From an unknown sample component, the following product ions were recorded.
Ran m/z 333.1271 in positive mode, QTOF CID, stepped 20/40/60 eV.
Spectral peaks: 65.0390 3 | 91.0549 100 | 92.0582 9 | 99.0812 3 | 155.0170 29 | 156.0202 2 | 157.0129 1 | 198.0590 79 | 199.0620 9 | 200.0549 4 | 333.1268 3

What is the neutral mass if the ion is [M+H]+? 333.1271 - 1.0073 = 332.1198 Da.
72 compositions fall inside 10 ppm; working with C17H20N2O3S (+1.1 ppm; RDBE 9).
Which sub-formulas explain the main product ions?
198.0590 C9H12NO2S+, loss of C8H9NO
155.0170 C7H7O2S+, loss of C10H14N2O
91.0549 C7H7+, loss of C10H14N2O3S
Structure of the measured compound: 2-(N-methyl-3-methylbenzenesulfonamido)-N-(4-methylphenyl)acetamide, C17H20N2O3S, Cc1ccc(NC(=O)CN(C)S(=O)(=O)c2cccc(C)c2)cc1.
